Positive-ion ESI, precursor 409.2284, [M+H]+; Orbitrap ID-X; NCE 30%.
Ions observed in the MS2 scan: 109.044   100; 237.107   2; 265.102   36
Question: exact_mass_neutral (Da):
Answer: 408.2213
Question: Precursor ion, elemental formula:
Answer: C25H30FN2O2+
Question: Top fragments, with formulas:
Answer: 265.102 C18H14FO+, 109.044 C7H6F+
Question: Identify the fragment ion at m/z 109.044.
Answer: C7H6F+
Question: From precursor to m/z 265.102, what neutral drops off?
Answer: C7H16N2O
Question: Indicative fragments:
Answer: 109.044 = fluorobenzyl
Question: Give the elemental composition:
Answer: C25H29FN2O2
Question: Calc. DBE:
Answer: 12
Question: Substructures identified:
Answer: secondary amine; tertiary amine; benzene ring; morpholine; aryl fluoride
Question: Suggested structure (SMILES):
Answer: Fc1ccc(COc2ccc3ccccc3c2CNCCCN2CCOCC2)cc1
